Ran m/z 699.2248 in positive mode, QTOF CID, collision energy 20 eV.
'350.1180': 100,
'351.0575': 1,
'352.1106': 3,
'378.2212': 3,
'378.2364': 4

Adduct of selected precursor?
[2M+H]+
Computed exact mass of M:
349.1096
Molecular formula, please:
C16H19N3O4S
